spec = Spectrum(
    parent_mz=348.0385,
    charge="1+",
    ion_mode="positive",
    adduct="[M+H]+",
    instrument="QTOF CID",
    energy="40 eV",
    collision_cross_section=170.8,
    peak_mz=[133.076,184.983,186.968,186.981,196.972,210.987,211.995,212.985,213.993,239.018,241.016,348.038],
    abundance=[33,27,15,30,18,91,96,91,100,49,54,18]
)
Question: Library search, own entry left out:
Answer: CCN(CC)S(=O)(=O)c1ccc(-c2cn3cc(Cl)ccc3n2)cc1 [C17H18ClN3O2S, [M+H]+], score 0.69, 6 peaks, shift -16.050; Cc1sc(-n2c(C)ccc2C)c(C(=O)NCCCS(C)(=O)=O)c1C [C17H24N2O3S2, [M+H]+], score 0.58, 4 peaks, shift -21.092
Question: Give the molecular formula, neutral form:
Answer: C12H18BrN3O2S
Question: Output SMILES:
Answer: CN(C1CCN(c2cncc(Br)c2)CC1)S(C)(=O)=O
